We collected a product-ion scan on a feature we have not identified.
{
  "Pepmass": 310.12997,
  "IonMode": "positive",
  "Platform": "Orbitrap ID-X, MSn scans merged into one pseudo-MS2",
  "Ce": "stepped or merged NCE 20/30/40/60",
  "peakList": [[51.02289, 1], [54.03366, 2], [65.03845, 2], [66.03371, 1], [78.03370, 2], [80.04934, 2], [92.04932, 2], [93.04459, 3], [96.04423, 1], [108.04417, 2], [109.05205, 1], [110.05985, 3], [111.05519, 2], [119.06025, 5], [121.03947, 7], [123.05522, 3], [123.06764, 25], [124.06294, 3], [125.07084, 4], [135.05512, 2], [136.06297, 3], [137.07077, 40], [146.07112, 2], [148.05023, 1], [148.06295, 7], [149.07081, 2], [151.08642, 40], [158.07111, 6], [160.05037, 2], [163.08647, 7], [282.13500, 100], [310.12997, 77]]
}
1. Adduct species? [M+H]+
2. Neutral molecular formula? C16H15N5O2
3. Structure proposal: COc1cc(N2CCN(c3ccc(C#N)cn3)CC2=O)ccn1
